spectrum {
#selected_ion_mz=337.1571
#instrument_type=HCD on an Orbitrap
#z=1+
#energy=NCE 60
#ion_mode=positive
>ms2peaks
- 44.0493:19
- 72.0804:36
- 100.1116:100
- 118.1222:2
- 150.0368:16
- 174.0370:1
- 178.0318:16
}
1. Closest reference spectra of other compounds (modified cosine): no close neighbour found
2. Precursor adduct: [M+H]+
3. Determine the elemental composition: C17H24N2O3S
4. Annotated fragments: 100.1116 C6H14N+, 72.0804 C4H10N+, 44.0493 C2H6N+
5. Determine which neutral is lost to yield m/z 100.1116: C11H11NO3S
6. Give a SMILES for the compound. CC1(CC(=O)OCCN(CC)CC)Sc2ccccc2NC1=O
7. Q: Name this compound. 2-(diethylamino)ethyl (2-methyl-3-oxo-3,4-dihydro-2H-1,4-benzothiazin-2-yl)acetate
